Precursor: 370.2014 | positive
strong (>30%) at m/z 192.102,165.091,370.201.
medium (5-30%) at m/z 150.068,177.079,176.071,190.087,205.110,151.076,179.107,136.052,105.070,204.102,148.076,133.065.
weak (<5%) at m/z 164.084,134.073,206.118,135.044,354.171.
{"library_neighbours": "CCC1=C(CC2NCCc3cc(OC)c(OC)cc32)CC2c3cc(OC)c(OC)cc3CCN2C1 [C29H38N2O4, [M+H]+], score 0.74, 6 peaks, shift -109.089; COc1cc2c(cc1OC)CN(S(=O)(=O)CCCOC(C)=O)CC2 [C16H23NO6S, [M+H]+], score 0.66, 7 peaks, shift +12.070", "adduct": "[M+H]+", "formula": "C22H27NO4", "fragments": "205.110 C12H15NO2+, 192.102 C11H14NO2+, 190.087 C11H12NO2+, 177.079 C10H11NO2+, 176.071 C10H10NO2+, 165.091 C10H13O2+, 151.076 C9H11O2+, 150.068 C9H10O2+", "class": "Alkaloids and derivatives / Protoberberine alkaloids and derivatives", "smiles": "COc1cc2c(cc1OC)C1C(C)c3ccc(OC)c(OC)c3CN1CC2", "name": "Corydaline", "instrument": "Orbitrap ID-X", "collision_energy": "stepped or merged NCE 20/45/60"}
